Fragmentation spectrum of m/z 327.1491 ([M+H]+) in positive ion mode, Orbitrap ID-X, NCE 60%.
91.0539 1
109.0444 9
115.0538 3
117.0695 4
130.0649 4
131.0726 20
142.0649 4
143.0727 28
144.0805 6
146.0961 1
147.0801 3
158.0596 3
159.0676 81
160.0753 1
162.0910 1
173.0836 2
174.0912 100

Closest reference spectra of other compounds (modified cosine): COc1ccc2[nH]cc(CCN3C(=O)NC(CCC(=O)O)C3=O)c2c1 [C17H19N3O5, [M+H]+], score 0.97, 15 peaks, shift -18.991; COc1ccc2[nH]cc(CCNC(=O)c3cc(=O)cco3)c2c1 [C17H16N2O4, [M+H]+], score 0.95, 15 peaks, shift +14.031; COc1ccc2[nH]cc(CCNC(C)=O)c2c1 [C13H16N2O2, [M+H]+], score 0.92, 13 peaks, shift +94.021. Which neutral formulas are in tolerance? C22H18N2O (-0.3 ppm), C12H24FN2O5P (+3.5 ppm), C17H18F4N2 (+3.7 ppm), C19H19FN2O2 (-3.8 ppm), C9H23ClN8OS (+4.3 ppm); 22 CHNOPSFCl formulas within 5 ppm. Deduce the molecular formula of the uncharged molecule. C19H19FN2O2. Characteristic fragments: 130.0649 = indolylmethyl (quinolinium); 109.0444 = fluorobenzyl. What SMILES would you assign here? COc1ccc2[nH]cc(CCNC(=O)Cc3ccc(F)cc3)c2c1.
